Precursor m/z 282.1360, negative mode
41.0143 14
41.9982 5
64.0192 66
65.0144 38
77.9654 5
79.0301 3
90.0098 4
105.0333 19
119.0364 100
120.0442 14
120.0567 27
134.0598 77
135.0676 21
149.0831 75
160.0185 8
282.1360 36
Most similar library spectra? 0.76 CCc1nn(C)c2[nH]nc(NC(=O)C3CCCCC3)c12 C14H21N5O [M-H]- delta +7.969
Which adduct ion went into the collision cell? [M-H]-
Neutral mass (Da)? 283.1433
Possible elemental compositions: C15H17N5O (-0.1 ppm), C11H22FNO6 (+0.6 ppm), C12H18FN5O2 (-4.2 ppm); 8 CHNOPSFCl formulas within 5 ppm
Composition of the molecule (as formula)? C15H17N5O
IHD? 10
What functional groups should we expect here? amide, benzene ring, pyrazole
Write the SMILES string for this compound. CCc1nn(C)c2n[nH]c(NC(=O)c3ccc(C)cc3)c12
Instrument: Orbitrap ID-X, MSn scans merged into one pseudo-MS2
CE: merged NCE 20/30/40/60
